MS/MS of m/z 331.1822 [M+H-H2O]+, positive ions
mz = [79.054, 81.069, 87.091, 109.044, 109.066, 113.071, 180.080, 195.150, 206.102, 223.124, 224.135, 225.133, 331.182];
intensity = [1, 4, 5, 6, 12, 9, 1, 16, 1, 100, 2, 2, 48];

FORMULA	C19H25FN2O3
FRAGMENTS	223.124 C12H16FN2O+, 113.071 C5H9N2O+, 109.044 C7H6F+, 87.091 C4H11N2+, 81.069 C6H9+
DIAGNOSTIC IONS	109.044 = fluorobenzyl
SMILES	O=C(Cc1cccc(F)c1)N1CCN(C(=O)CC2(O)CCCC2)CC1
INSTRUMENT	Bruker timsTOF Pro 2
COLLISION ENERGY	20 eV
CCS	181.4
